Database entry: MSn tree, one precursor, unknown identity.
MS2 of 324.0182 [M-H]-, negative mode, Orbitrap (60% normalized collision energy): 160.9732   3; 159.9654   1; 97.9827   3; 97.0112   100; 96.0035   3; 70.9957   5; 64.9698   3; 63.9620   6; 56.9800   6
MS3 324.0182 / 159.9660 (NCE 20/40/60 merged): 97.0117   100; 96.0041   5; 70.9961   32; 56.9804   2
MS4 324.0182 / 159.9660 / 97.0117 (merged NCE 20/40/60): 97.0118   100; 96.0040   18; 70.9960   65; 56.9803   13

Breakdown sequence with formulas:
C11H12F2NO4S2-, minus C6H8F2NO2 gives C5H4O2S2-
What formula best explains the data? C11H13F2NO4S2
Propose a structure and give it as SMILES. Cc1ccsc1S(=O)(=O)N1CCC(C(=O)O)C(F)(F)C1
